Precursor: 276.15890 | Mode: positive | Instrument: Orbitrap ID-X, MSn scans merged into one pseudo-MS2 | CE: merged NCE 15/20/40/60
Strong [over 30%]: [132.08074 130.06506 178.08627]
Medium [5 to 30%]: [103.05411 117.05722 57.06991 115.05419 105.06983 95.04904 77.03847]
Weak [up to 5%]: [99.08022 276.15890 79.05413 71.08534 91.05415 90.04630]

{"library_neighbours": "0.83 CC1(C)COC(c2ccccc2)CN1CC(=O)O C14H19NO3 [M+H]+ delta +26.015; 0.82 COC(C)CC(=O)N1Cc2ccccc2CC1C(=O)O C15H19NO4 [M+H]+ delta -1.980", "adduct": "[M+H]+", "neutral_mass": "275.1521", "candidate_formulas": "C11H22ClN5O (+1.2 ppm), C16H21NO3 (-1.9 ppm), C11H21F4NO2 (+2.8 ppm); 7 CHNOPSFCl formulas within 5 ppm", "formula": "C16H21NO3", "diagnostic_ions": "77.03847 = phenyl; 57.06991 = butyl cation", "smiles": "CC(C)(C)CC(=O)N1Cc2ccccc2CC1C(=O)O"}
